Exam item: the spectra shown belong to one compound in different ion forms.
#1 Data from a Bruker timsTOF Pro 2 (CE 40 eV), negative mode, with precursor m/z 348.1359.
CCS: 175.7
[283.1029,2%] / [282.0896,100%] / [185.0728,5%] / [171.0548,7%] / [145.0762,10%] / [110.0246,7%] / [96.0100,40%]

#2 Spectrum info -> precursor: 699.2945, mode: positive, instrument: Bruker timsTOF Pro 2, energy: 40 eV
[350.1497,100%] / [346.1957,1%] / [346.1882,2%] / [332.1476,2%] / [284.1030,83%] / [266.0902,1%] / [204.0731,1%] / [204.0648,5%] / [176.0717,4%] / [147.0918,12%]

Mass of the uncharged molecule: 349.1432 from 348.1359 as [M-H]-; 349.1436 from 699.2945 as [2M+H]+.
Which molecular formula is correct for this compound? C20H19N3O3. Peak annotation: from the [M-H]- precursor, 282.0896 C15H12N3O3-; 171.0548 C10H7N2O-; 145.0762 C9H9N2-; 110.0246 C5H4NO2-; 96.0100 C4H2NO2-. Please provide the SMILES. Cc1cc2cc(NC(=O)CN3C(=O)C4C5C=CC(C5)C4C3=O)ccc2[nH]1.
